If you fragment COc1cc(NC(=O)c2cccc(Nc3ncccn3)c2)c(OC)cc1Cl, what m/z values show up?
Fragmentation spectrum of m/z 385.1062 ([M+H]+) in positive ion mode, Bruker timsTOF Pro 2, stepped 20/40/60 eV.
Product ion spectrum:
Major [> 30 %] at m/z 170.0720 [C10H8N3+], 198.0672.
Moderate [5–30 %] at m/z 143.0613, 385.1070 [C19H18ClN4O3+].
Minor [≤ 5 %] at m/z 169.0643.
